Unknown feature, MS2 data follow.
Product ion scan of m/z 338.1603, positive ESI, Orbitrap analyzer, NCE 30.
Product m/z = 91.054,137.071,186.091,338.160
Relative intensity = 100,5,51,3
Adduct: [M+H]+
Formula: C18H19N5O2
Smiles: Cc1cn2nncc2c(=O)n1CC1CC(=O)N(Cc2ccccc2)C1
